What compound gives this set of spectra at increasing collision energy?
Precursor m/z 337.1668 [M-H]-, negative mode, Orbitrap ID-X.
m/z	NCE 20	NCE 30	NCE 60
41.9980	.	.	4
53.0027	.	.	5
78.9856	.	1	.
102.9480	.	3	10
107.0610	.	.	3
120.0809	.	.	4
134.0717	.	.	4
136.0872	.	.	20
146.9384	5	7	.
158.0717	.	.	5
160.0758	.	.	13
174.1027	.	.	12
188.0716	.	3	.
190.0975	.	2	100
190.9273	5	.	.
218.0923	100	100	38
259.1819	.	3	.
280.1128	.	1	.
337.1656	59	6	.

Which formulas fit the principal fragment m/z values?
190.0975 C10H12N3O-, 174.1027 C10H12N3-, 160.0758 C10H10NO-, 136.0872 C7H10N3-
Elemental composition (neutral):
C19H22N4O2
Tentative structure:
Cc1ccc(N2CC(C(=O)Nc3c4c(nn3C)CCC4)CC2=O)cc1
